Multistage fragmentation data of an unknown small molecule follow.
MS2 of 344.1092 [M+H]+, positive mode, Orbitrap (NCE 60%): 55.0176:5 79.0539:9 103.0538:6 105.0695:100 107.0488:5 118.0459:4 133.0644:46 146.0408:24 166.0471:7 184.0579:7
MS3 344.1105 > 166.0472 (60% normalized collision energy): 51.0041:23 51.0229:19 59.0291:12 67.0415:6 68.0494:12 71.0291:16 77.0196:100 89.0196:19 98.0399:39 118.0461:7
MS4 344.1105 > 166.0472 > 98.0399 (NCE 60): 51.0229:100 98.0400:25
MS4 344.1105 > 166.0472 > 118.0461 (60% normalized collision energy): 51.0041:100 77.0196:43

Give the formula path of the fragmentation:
C16H17F3NO4+ -(C10H10O3)-> C6H7F3NO+ -(CHFO)-> C5H6F2N+
FORMULA	C16H16F3NO4
SMILES	O=C(C1COc2ccccc2C1)N1CCC(C(=O)O)(C(F)(F)F)C1
